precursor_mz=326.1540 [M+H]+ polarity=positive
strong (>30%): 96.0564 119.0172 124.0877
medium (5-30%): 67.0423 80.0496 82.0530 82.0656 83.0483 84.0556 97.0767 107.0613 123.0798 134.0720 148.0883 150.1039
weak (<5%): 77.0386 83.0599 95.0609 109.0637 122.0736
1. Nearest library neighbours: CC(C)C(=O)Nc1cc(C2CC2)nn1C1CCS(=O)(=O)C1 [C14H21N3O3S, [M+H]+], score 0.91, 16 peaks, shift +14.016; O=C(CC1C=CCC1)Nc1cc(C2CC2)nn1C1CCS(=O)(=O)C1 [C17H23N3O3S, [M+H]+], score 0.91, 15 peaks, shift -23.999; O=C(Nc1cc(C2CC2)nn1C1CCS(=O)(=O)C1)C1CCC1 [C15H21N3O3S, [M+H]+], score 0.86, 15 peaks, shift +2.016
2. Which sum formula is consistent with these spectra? C15H23N3O3S
3. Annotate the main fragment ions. 134.0720 C7H8N3+; 124.0877 C6H10N3+; 119.0172 C4H7O2S+; 83.0483 C5H7O+; 80.0496 C5H6N+
4. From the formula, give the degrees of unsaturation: 6
5. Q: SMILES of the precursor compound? S1(=O)(=O)CCC(n2nc(C3CC3)cc2NC(=O)CC(C)C)C1
6. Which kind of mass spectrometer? Bruker timsTOF Pro 2
7. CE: 60 eV
8. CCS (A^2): 179.2
